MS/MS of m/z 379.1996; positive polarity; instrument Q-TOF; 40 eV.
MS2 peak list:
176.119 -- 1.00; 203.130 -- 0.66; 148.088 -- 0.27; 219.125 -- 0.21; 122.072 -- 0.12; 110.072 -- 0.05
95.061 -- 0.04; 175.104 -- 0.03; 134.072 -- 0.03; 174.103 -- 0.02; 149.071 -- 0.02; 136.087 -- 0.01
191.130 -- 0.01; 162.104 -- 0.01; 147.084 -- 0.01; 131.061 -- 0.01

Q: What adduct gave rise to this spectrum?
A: [M+H]+
Q: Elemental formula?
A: C19H22N8O
Q: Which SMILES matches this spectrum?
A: Cc1ccc(N2CCCC(NC(=O)Cn3nnc(-c4ccccc4)n3)C2)nn1
